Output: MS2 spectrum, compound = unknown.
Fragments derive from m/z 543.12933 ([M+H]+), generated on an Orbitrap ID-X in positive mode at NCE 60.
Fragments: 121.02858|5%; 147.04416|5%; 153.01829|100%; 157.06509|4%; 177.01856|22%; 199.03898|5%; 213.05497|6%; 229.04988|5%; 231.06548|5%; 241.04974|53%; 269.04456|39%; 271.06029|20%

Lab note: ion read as [M+H]+, so M = 543.12933 - 1.0073 = 542.1221 Da.
At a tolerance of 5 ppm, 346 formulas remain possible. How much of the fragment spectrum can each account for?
C23H22N6O8S +0.1 ppm, 100%
C31H26O5S2 -0.2 ppm, 100%
C25H25F3O8S -0.3 ppm, 100%
C21H16F2N10O6 -0.3 ppm, 100%
C30H22O10 +1.4 ppm, 100%
Tie-break: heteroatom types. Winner C30H22O10 (+1.4 ppm, RDBE 20); runner-up C31H26O5S2 needs more element kinds.
Taking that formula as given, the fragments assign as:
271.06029 C15H11O5+, loss of C15H12O5
269.04456 C15H9O5+, loss of C15H14O5
241.04974 C14H9O4+, loss of C16H14O6
177.01856 C9H5O4+, loss of C21H18O6
153.01829 C7H5O4+, loss of C23H18O6
The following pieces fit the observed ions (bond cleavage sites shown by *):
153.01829 *Oc1cc(O)cc(O)c1C(*)=O
Solution: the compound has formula C30H22O10 and SMILES O=C1CC(c2ccc(O)cc2)Oc2c1c(O)cc(O)c2C1C(=O)c2c(O)cc(O)cc2OC1c1ccc(O)cc1.
Heads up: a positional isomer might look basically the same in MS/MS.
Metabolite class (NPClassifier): Shikimates and Phenylpropanoids > Flavonoids
What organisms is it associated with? Garcinia multiflora, Garcinia kola, Garcinia dulcis and others
